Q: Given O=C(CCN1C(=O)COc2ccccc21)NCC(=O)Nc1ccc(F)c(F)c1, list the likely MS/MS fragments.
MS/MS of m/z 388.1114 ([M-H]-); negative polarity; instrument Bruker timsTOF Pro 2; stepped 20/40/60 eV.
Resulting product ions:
strong (>30%): 148.040 239.062
medium (5-30%): 110.023 119.034 120.046 128.032
